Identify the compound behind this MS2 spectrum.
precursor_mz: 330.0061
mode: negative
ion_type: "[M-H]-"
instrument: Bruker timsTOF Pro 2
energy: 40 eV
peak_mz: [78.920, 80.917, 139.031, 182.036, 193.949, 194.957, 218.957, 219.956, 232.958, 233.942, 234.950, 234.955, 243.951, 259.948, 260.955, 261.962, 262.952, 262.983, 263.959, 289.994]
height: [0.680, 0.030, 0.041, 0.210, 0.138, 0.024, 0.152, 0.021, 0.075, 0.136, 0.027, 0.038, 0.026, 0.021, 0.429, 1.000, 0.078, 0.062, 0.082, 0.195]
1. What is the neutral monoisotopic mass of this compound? 331.0132
2. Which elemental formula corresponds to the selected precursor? C12H11BrF2N3O-
3. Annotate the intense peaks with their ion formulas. 289.994 C12H9BrN3O-; 262.983 C11H8BrN2O-; 261.962 C10H5BrN3O-; 260.955 C10H4BrN3O-; 233.942 C9H3BrN2O-; 193.949 C7H3BrN2-; 78.920 Br-
4. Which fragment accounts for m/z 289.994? C12H9BrN3O-
5. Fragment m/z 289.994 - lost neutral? F2H2
6. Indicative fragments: 78.920 = bromide
7. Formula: C12H12BrF2N3O
8. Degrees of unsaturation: 7
9. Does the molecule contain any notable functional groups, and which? amide, benzene ring, imidazole, aryl bromide
10. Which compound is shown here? 6-bromo-N-(2,2-difluoroethyl)-N-ethyl-1H-1,3-benzodiazole-4-carboxamide
11. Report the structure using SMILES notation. CCN(CC(F)F)C(=O)c1cc(Br)cc2[nH]cnc12
